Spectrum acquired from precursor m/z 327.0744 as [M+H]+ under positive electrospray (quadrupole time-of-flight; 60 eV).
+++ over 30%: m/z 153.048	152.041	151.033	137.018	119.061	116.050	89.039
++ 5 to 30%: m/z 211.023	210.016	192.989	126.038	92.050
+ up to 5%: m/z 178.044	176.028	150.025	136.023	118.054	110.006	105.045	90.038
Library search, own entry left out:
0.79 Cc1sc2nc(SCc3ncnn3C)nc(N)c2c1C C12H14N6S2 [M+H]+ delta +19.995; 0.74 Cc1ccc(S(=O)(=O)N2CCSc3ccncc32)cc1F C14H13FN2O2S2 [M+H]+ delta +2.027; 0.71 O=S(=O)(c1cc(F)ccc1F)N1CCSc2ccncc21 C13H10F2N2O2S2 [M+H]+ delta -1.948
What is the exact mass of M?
326.0660
What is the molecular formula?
C16H14N4S2
Major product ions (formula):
192.989 C8H5N2S2+, 116.050 C8H6N+, 89.039 C7H5+
Annotated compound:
4-[({4-amino-5,6-dimethylthieno[2,3-d]pyrimidin-2-yl}sulfanyl)methyl]benzonitrile
Suggested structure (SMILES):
c1cc(CSc2nc(N)c3c(C)c(C)sc3n2)ccc1C#N
